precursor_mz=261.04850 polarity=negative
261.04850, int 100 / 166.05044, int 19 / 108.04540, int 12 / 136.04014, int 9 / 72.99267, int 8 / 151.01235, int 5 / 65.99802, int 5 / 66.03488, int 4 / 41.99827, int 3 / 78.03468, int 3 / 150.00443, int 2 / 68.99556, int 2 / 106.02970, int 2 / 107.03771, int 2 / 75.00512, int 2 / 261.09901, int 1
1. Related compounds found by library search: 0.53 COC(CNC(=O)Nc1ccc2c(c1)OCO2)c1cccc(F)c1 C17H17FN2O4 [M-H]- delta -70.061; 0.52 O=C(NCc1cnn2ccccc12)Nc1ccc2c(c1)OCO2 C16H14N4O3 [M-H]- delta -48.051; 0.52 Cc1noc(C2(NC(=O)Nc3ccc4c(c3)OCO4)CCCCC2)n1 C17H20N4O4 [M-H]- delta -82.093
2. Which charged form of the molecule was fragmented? [M-H]-
3. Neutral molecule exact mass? 262.0565
4. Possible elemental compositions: C13H8F2N2O2 (+1.5 ppm), C10H9F3N2O3 (-2.9 ppm), C18H11Cl (+3.2 ppm); 18 CHNOPSFCl formulas within 5 ppm
5. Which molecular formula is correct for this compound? C10H9F3N2O3
6. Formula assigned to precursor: C10H8F3N2O3-
7. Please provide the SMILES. O=C(Nc1cc(C(F)(F)F)no1)C1C2COCC21
8. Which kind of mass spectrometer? Orbitrap ID-X, MSn scans merged into one pseudo-MS2
9. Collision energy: NCE 20/40/45/60 merged
